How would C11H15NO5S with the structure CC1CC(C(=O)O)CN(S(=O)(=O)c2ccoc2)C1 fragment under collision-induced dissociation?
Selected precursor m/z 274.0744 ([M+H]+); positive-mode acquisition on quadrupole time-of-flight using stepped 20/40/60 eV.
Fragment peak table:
    mz:81.033; abundance:32; id:C5H5O+
    mz:82.065; abundance:43; id:C5H8N+
    mz:83.012; abundance:70; id:C4H3O2+
    mz:96.081; abundance:68; id:C6H10N+
    mz:97.088; abundance:47; id:C6H11N+
    mz:130.980; abundance:358; id:C4H3O3S+
    mz:136.112; abundance:48
    mz:160.007; abundance:31; id:C5H6NO3S+
    mz:164.107; abundance:50
    mz:192.102; abundance:37
    mz:228.069; abundance:1000; id:C10H14NO3S+
    mz:256.064; abundance:84; id:C11H14NO4S+
